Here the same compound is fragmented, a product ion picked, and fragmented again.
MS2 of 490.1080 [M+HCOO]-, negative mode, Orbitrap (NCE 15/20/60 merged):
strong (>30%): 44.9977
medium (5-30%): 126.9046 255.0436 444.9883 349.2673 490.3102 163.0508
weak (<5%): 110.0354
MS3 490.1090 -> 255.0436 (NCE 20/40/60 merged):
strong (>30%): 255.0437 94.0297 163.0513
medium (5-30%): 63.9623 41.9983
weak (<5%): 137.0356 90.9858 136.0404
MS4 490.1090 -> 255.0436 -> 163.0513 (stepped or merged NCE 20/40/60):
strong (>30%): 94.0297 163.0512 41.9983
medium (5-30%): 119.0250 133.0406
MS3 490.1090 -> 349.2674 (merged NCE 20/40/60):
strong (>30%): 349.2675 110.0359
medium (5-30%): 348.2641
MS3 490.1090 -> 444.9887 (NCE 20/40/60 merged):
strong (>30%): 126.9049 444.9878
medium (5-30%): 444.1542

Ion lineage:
C22H21FN3O7S- -(C12H10FNO3)-> C10H11N2O4S- -(C2H4O2S)-> C8H7N2O2-
formula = C21H20FN3O5S
class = Pyridinecarboxylic acids and derivatives
name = Basmisanil
smiles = Cc1onc(-c2ccc(F)cc2)c1COc1ccc(C(=O)N2CCS(=O)(=O)CC2)cn1
